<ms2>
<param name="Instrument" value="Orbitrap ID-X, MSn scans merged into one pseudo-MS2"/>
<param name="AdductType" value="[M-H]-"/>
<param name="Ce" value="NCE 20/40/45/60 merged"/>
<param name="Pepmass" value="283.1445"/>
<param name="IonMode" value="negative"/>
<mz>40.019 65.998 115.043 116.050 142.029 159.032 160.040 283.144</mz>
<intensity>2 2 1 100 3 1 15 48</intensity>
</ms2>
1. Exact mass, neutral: 284.1525
2. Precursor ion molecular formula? C17H19N2O2-
3. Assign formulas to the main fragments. 160.040 C9H6NO2-, 116.050 C8H6N-
4. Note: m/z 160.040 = C9H6NO2-
5. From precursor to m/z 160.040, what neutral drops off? C8H13N
6. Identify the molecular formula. C17H20N2O2
7. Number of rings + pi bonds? 9
8. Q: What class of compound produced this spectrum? Indoles and derivatives / Indolecarboxylic acids and derivatives
9. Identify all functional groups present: ester, tertiary amine, benzene ring, indole, piperidine, pyrrolidine
10. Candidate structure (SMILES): CN1C2CCC1CC(OC(=O)c1c[nH]c3ccccc13)C2
11. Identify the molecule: tropisetron
